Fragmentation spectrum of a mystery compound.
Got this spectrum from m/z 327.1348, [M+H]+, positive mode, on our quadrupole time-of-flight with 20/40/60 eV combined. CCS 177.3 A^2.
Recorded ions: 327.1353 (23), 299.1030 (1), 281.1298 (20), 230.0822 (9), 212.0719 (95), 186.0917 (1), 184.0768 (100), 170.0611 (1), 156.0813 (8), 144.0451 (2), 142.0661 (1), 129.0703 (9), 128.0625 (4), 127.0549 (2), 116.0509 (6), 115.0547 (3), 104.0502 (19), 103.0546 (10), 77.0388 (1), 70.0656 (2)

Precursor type [M+H]+; M(neutral) = 327.1348 - 1.0073 = 326.1275 Da.
55 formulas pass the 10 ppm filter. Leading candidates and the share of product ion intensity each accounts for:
C11H24ClN4O3P +0.2 ppm, 84%
C9H20FN6O4P +2.3 ppm, 95%
C18H18N2O4 +2.7 ppm, 98%
C12H19N6O3P +5.8 ppm, 91%
C18H18N2O4 explains the most fragment signal, so it is taken as the formula (+2.7 ppm, 11 rings plus double bonds).
Assigned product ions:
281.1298 C17H17N2O2+, loss of formic acid (or H2O + CO) (CH2O2)
212.0719 C13H10NO2+, loss of C5H9NO2
184.0768 C12H10NO+, loss of C6H9NO3
156.0813 C11H10N+, loss of C7H9NO4
116.0509 C8H6N+, loss of C10H13NO4
Which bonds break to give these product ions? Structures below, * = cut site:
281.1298 *C1CCCN1C(=O)c1nc(-c2ccccc2)oc1C1CC1
212.0719 *C(=O)c1nc(-c2ccccc2)oc1C1CC1
184.0768 *c1nc(-c2ccccc2)oc1C1CC1
Compound: (2R)-1-(5-cyclopropyl-2-phenyl-1,3-oxazole-4-carbonyl)pyrrolidine-2-carboxylic acid. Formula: C18H18N2O4. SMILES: O=C(O)C1CCCN1C(=O)c1nc(-c2ccccc2)oc1C1CC1.
